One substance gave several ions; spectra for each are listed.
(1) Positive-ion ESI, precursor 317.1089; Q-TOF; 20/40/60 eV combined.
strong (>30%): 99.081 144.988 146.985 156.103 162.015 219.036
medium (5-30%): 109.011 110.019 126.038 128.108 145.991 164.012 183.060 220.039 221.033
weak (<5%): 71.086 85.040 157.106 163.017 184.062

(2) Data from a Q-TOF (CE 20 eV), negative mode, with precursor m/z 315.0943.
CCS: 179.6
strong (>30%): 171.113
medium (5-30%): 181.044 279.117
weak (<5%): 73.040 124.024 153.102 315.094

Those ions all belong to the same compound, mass 316.1016 from 317.1089 as [M+H]+, 316.1016 from 315.0943 as [M-H]-.
Molecular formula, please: C14H21ClN2O2S. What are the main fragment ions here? from the [M-H]- precursor, 279.117 C14H19N2O2S-, 181.044 C8H9N2OS-, 171.113 C8H15N2O2-. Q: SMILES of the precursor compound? O=C(CC(C)(C)C)NCC(=O)NCCc1ccc(Cl)s1. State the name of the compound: N-({[2-(5-chlorothiophen-2-yl)ethyl]carbamoyl}methyl)-3,3-dimethylbutanamide.
